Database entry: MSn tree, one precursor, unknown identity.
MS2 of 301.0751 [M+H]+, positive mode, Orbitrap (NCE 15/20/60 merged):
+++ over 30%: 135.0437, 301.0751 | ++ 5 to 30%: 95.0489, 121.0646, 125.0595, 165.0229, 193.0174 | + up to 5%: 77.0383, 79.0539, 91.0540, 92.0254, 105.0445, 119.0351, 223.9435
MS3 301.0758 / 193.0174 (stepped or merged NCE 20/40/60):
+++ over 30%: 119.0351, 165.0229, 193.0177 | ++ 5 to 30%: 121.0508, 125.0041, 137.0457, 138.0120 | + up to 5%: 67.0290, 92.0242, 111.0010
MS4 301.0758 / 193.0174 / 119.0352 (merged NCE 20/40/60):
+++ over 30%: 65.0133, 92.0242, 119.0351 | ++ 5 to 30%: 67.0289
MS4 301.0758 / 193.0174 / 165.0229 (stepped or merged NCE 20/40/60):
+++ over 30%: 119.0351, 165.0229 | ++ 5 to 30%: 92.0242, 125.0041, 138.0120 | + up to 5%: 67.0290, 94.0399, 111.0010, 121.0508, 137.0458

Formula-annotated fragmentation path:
C14H13N4O2S+, minus C7H8O gives C7H5N4OS+, minus C2H2OS gives C5H3N4+
C14H13N4O2S+, minus C7H8O gives C7H5N4OS+, minus CO gives C6H5N4S+
1. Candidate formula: C14H12N4O2S
2. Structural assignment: COc1ccc(C(=O)CSc2ncnc3nc[nH]c23)cc1
